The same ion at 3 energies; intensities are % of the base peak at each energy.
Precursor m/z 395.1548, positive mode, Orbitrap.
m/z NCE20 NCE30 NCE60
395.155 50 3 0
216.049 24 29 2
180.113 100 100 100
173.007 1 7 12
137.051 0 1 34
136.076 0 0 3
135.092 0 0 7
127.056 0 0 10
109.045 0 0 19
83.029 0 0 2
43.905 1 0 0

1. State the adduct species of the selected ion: [M+H]+
2. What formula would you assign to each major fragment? 216.049 C9H11FNO2S+; 180.113 C9H14N3O+; 173.007 C7H6FO2S+; 109.045 C7H6F+
3. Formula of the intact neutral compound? C18H23FN4O3S
4. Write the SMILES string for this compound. Cc1cc(S(=O)(=O)NCCOc2cc(N3CCCCC3)ncn2)ccc1F
